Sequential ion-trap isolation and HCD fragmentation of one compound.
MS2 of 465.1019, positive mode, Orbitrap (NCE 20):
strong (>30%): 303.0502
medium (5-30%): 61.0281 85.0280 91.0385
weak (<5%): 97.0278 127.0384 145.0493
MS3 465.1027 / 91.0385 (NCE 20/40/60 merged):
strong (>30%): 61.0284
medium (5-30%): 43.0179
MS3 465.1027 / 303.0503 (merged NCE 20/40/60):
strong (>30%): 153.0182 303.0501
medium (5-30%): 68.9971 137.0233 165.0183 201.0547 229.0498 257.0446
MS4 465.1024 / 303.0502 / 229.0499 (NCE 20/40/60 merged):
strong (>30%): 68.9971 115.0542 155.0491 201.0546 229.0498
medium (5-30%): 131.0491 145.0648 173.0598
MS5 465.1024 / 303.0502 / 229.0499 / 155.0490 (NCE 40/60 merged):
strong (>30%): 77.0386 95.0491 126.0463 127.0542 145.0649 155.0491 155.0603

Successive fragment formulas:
C21H21O12+, minus C18H14O9 gives C3H7O3+
C21H21O12+, minus C6H10O5 gives C15H11O7+
1. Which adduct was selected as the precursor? [M+H]+
2. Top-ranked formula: C21H20O12
3. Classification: Phenylpropanoids and polyketides > Flavonoids > Flavonoid glycosides
4. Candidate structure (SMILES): O=c1c(OC2OC(CO)C(O)C(O)C2O)c(-c2ccc(O)c(O)c2)oc2cc(O)cc(O)c12
